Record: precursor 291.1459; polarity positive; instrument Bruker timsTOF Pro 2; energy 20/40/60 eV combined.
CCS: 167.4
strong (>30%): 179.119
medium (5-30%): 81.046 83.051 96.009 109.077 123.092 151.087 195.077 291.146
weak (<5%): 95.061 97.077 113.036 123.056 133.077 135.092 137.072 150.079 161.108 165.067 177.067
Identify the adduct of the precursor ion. [M+H]+. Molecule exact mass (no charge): 290.1379. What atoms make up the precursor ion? C14H19N4O3+. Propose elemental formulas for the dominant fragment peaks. 195.077 C9H11N2O3+, 179.119 C10H15N2O+, 151.087 C8H11N2O+, 109.077 C6H9N2+, 81.046 C4H5N2+. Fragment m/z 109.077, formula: C6H9N2+. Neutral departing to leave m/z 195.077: C5H8N2. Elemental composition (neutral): C14H18N4O3. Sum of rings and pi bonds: 8. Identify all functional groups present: amide, pyrazole. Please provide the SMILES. CCn1cc(C2OCCCC2NC(=O)c2ccon2)cn1.
